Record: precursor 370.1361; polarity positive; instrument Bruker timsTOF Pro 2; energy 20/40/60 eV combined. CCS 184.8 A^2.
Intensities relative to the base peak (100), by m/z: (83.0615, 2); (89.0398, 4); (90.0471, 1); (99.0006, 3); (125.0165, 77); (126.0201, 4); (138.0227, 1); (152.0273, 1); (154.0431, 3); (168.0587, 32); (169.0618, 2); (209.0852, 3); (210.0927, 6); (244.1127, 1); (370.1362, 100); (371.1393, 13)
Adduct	[M+H]+
Formula	C17H24ClN3O2S
Smiles	c1ccc(CN2CCN(S(=O)(=O)CC(C)(C)CC#N)CC2)cc1Cl
Name	4-({4-[(3-chlorophenyl)methyl]piperazin-1-yl}sulfonyl)-3,3-dimethylbutanenitrile
